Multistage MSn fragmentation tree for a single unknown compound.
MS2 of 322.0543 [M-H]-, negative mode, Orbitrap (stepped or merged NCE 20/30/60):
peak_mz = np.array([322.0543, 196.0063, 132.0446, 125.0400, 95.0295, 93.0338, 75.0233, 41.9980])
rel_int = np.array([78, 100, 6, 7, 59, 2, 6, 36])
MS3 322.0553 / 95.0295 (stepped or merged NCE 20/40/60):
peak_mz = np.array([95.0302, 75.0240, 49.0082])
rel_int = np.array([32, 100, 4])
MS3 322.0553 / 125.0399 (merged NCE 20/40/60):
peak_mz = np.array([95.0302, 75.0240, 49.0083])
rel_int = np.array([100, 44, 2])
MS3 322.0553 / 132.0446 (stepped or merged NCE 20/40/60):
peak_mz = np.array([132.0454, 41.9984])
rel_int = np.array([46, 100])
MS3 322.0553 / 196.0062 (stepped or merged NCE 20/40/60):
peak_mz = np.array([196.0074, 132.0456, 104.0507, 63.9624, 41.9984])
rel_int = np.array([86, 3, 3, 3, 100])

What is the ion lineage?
C15H13FNO4S-, minus C9H9NO4S gives C6H4F-
C15H13FNO4S-, minus C7H7FO3S gives C8H6NO-
Question: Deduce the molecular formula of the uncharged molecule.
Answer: C15H14FNO4S
Question: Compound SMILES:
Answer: Cc1ccc(S(=O)(=O)NC(=O)OCc2ccccc2F)cc1
